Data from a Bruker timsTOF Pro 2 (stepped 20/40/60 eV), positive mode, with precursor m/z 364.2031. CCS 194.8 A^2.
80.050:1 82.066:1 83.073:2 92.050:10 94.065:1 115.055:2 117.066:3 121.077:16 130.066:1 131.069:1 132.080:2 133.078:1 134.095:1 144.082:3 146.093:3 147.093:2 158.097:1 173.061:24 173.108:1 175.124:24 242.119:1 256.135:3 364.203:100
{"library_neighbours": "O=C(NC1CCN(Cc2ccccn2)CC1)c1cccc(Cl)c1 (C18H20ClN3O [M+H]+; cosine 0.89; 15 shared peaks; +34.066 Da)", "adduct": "[M+H]+", "neutral_mass": "363.1947", "candidate_formulas": "C16H31Cl2N5 (+0.5 ppm), C14H29F4N3OS (-2.5 ppm), C16H27F2N3O4 (-3.1 ppm), C22H25N3O2 (+3.2 ppm), C13H28F3N3O5 (-6.3 ppm); 42 CHNOPSFCl formulas within 10 ppm", "formula": "C22H25N3O2", "fragments": "256.135 C16H18NO2+; 175.124 C11H15N2+; 173.061 C11H9O2+; 121.077 C7H9N2+; 92.050 C6H6N+", "rdbe": "12", "smiles": "c1(C)cccc2c(C)c(C(=O)NC3CCN(Cc4ccccn4)CC3)oc12", "name": "3,7-dimethyl-N-{1-[(pyridin-2-yl)methyl]piperidin-4-yl}-1-benzofuran-2-carboxamide"}
